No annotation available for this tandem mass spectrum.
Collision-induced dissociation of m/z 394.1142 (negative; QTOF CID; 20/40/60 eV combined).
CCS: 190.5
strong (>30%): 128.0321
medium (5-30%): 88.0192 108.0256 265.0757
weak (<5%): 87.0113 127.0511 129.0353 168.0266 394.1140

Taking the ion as [M-H]-, the neutral mass is 394.1142 + 1.0073 = 395.1215 Da.
Formula: C19H20ClF2N3O2, +0.7 ppm, RDBE 10 (one of 143 candidates at 10 ppm).
Fragment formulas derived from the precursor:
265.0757 C13H14ClN2O2-, loss of C6H5F2N
128.0321 C6H4F2N-, loss of C13H15ClN2O2
127.0511 C5H7N2O2-, loss of C14H12ClF2N
108.0256 C6H3FN-, loss of C13H16ClFN2O2
88.0192 C6H2N-, loss of C13H17ClF2N2O2
Here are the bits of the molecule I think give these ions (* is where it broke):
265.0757 *C(=O)CN(C)CC(=O)NCCc1ccc(Cl)cc1
128.0321 *Nc1cc(F)cc(F)c1
Identified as CN(CC(=O)NCCc1ccc(Cl)cc1)CC(=O)Nc1cc(F)cc(F)c1 (molecular formula C19H20ClF2N3O2).
